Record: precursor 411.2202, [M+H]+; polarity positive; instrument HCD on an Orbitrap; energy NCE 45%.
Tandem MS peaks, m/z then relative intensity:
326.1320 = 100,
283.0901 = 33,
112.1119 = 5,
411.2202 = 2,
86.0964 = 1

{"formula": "C23H30N4OS", "smiles": "O=C(NCCN1CCCCC1)c1ccc(-c2ccc(N3CCSCC3)nc2)cc1", "name": "N-[2-(PIPERIDIN-1-YL)ETHYL]-4-[6-(THIOMORPHOLIN-4-YL)PYRIDIN-3-YL]BENZAMIDE"}
